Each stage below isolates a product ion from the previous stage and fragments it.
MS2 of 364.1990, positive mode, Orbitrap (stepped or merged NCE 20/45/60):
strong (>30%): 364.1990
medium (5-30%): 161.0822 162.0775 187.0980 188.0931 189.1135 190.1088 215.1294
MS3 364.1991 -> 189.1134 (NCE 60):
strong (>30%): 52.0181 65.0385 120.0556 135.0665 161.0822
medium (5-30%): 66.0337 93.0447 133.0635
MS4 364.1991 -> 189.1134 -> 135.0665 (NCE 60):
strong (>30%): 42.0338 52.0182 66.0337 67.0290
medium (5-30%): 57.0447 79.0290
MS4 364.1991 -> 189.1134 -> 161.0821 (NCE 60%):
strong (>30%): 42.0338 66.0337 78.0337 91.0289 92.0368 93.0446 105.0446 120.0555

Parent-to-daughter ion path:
C18H22N9+ -(C8H9N5)-> C10H13N4+ -(C4H6)-> C6H7N4+
C18H22N9+ -(C8H9N5)-> C10H13N4+ -(C2H4)-> C8H9N4+
ADDUCT	[M+H]+
FORMULA	C18H21N9
SMILES	Cc1cc2c(N3CCCN(c4ccc5nnc(C)n5n4)CC3)nccn2n1
